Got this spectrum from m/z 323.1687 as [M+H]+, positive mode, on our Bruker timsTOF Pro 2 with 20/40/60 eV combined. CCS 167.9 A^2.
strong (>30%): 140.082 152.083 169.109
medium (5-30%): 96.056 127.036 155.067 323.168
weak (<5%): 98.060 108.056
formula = C16H20F2N4O
smiles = c1cc(F)c(F)cc1C(C)(C)NCc1nnc2n1CCOCC2
